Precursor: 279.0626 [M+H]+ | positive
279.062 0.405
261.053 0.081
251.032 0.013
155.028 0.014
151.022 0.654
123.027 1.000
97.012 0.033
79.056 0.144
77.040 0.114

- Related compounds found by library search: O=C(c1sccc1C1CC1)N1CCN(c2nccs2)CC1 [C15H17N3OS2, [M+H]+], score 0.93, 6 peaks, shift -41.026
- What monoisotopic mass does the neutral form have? 278.0548
- Top-ranked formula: C13H14N2OS2
- Functional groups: amide, thiophene, thiazole
- Candidate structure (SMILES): n1c(NC(=O)c2sccc2C2CC2)sc(C)c1C
- Which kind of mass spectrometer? Bruker timsTOF Pro 2
- Which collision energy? stepped 20/40/60 eV
- CCS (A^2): 161.1
